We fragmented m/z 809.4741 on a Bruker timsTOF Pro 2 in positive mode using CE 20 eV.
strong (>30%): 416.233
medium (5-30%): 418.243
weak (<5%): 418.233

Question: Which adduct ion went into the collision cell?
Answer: [2M+Na]+
Question: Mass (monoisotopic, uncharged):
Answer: 393.2416
Question: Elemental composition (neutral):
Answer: C24H31N3O2
